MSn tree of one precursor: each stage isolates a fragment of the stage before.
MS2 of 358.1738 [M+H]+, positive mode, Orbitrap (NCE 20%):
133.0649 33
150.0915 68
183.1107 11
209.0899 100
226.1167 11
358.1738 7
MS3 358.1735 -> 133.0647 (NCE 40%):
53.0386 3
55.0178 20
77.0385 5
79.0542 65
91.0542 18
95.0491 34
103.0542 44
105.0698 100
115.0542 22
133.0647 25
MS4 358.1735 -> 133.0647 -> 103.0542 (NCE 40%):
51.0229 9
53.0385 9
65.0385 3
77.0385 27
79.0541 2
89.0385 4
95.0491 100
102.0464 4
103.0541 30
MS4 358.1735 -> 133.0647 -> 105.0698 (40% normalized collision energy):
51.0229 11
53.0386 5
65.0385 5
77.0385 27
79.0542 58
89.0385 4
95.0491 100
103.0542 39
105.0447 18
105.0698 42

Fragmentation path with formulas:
C17H23F3N3O2+ -(C8H14F3N3O)-> C9H9O+ -(CH2O)-> C8H7+
C17H23F3N3O2+ -(C8H14F3N3O)-> C9H9O+ -(CO)-> C8H9+
1. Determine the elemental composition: C17H22F3N3O2
2. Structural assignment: O=C(NCC1CCN(CC(F)(F)F)C1)NC1c2ccccc2CC1O
